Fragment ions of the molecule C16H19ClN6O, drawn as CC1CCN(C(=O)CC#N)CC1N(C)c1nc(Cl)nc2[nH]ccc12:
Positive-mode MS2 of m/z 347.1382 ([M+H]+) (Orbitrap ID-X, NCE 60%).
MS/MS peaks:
{347.1379, 9} = C16H20ClN6O+, {207.0431, 61} = C9H8ClN4+,
{183.0431, 100} = C7H8ClN4+, {147.0663, 90} = C7H7N4+,
{124.0755, 12} = C7H10NO+, {98.0962, 76} = C6H12N+,
{81.0697, 26} = C6H9+, {56.0493, 15} = C3H6N+
